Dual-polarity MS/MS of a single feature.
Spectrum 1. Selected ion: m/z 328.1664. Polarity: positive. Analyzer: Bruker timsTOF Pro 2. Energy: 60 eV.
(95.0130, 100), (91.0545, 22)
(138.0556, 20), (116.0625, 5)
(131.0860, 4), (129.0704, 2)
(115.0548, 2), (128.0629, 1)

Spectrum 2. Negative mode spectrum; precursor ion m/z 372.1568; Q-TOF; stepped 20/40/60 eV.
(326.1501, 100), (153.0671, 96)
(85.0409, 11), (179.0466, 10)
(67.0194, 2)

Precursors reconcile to 327.1591 from 328.1664 as [M+H]+; 327.1586 from 372.1568 as [M+HCOO]-.
FORMULA	C18H21N3O3
FRAGMENTS	from the [M+H]+ precursor, 138.0556 C7H8NO2+; 131.0860 C10H11+; 116.0625 C9H8+; 95.0130 C5H3O2+; 91.0545 C7H7+
SMILES	O=C(NCCNC(=O)c1ccco1)NCC1CC1c1ccccc1
